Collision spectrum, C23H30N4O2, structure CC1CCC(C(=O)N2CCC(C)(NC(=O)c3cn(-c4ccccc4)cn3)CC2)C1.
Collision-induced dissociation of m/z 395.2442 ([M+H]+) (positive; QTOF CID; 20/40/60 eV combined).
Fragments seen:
81.071:33[C6H9+] 83.086:261[C6H11+] 98.097:189[C6H12N+] 111.081:97[C7H11O+] 112.113:28[C7H14N+] 116.050:32 128.108:27[C7H14NO+] 140.108:46[C8H14NO+] 171.056:999[C10H7N2O+] 188.083:653[C10H10N3O+] 208.170:885[C13H22NO+] 395.245:310[C23H31N4O2+]
